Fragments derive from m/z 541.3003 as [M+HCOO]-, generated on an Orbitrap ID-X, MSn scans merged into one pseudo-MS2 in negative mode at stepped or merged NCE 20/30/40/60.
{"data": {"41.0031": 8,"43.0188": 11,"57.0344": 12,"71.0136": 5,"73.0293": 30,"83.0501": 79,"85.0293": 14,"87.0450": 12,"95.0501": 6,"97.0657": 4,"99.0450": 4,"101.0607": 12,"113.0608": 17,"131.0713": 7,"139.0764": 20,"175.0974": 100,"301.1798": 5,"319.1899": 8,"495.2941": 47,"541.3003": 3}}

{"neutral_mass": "496.3036", "formula": "C27H44O8", "fragments": "495.2941 C27H43O8-, 175.0974 C8H15O4-, 139.0764 C8H11O2-, 113.0608 C6H9O2-, 87.0450 C4H7O2-, 85.0293 C4H5O2-, 83.0501 C5H7O-, 73.0293 C3H5O2-"}
